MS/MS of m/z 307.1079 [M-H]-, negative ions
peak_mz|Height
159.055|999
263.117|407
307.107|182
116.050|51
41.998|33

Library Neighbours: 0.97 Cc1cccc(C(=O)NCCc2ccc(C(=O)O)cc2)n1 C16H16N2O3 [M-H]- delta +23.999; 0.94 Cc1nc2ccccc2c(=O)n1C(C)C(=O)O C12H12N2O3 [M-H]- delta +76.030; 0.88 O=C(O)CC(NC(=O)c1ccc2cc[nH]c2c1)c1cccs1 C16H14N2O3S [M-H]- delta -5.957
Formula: C18H16N2O3
Fragments: 263.117 C17H15N2O-, 159.055 C9H7N2O-, 116.050 C8H6N-
Diagnostic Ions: 41.998 = cyanate
Smiles: C(Cc1ccccc1)(NC(=O)c1cc2ccccc2[nH]1)C(=O)O
Name: 1H-indole-2-carboxylic acid L-phenylalanine
Instrument: Orbitrap ID-X
Collision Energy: NCE 20
